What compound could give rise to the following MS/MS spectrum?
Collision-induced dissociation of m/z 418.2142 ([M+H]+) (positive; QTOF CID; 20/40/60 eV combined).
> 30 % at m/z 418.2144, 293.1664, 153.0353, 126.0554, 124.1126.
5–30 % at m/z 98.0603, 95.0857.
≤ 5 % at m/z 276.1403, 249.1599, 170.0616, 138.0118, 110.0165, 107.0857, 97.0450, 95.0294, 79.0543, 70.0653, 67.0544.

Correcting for [M+H]+, the parent compound comes out at 418.2142 - 1.0073 = 417.2069 Da.
Taking C22H28FN3O4 from the 101 candidates at 10 ppm (+1.3 ppm error, RDBE 10).
Identify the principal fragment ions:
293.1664 C16H22FN2O2+, loss of C6H7NO2
153.0353 C8H6FO2+, loss of C14H23N3O2
126.0554 C6H8NO2+, loss of C16H21FN2O2
124.1126 C8H14N+, loss of C14H15FN2O4
98.0603 C5H8NO+, loss of C17H21FN2O3
Bond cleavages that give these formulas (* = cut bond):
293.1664 *N1CCC2(CCC2)C(NC(=O)c2cc(F)ccc2OC)C1
153.0353 *C(=O)c1cc(F)ccc1OC
126.0554 *C(=O)CC1CCNC1=O
124.1126 *C1CN(*)CCC12CCC2
Taken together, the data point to COc1ccc(F)cc1C(=O)NC1CN(C(=O)CC2CCNC2=O)CCC12CCC2 (C22H28FN3O4).
